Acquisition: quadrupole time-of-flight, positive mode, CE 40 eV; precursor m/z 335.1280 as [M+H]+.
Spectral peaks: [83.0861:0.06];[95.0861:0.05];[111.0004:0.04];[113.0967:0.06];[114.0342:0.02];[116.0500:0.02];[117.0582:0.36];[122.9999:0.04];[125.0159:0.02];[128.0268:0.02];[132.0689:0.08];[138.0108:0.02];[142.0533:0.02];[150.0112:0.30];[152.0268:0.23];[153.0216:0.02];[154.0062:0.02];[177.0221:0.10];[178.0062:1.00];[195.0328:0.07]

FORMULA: C16H19ClN4O2
SMILES: CCCC1(NC(=O)c2cn(-c3ccccc3Cl)nn2)CCOC1
NAME: 1-(2-chlorophenyl)-N-(3-propyloxolan-3-yl)-1H-1,2,3-triazole-4-carboxamide
